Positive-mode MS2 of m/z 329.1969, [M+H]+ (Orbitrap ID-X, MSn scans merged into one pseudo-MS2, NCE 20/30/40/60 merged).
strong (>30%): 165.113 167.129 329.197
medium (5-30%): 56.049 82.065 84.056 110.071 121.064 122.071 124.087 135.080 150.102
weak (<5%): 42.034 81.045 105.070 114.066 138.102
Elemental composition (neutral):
C18H24N4O2
Compound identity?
3-(3-METHOXYPHENYL)-1-[4-(5-METHYL-4H-1,2,4-TRIAZOL-3-YL)PIPERIDIN-1-YL]PROPAN-1-ONE
Structure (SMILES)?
COc1cccc(CCC(=O)N2CCC(c3n[nH]c(C)n3)CC2)c1
